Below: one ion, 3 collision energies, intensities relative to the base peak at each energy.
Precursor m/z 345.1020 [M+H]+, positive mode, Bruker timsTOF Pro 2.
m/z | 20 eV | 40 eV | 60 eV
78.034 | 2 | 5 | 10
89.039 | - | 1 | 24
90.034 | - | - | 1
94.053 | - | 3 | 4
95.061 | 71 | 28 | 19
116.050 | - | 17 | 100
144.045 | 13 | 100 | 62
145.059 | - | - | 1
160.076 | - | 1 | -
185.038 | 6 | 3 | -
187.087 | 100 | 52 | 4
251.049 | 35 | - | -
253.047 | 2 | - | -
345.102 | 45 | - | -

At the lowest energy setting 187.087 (C11H11N2O+) is the base peak; at the highest, 116.050 (C8H6N+) is.
{"formula": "C16H16N4O3S", "smiles": "N#CCc1cccc(C(=O)NCCS(=O)(=O)Nc2ccccn2)c1"}
